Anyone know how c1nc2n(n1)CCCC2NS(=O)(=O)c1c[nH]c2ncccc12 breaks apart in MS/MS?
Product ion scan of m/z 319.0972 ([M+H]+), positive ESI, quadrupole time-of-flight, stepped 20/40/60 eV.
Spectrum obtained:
{78.035, 6}
{90.034, 7}
{105.045, 2} = C6H5N2+
{117.045, 20} = C7H5N2+
{119.061, 3} = C7H7N2+
{122.072, 100} = C6H8N3+
{133.040, 51}
{139.098, 48} = C6H11N4+
{181.007, 24} = C7H5N2O2S+
{319.098, 50} = C13H15N6O2S+
Collision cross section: 170.7
